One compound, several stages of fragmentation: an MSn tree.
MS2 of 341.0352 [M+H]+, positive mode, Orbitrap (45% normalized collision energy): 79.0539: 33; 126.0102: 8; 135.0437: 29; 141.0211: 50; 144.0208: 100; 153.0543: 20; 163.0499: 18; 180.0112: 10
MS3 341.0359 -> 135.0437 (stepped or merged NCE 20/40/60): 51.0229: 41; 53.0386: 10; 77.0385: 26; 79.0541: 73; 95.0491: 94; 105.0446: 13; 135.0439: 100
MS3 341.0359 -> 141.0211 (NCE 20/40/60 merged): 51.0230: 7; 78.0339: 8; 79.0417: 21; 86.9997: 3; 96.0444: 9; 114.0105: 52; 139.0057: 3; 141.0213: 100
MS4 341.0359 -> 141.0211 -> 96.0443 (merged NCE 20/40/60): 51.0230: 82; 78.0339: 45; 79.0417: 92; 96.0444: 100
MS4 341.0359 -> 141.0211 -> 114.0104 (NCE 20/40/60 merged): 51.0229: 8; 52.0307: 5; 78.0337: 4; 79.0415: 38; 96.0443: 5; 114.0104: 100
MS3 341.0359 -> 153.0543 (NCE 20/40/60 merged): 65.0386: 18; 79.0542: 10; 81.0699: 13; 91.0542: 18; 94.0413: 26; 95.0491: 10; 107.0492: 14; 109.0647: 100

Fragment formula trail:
C14H14ClN2O4S+ -(C6H7ClN2O2S)-> C8H7O2+
C14H14ClN2O4S+ -(C8H8O4S)-> C6H6ClN2+ -(CHN)-> C5H5ClN+
Formula: C14H13ClN2O4S
Smiles: Cc1cc(S(=O)(=O)NCc2cc(Cl)ccn2)ccc1C(=O)O
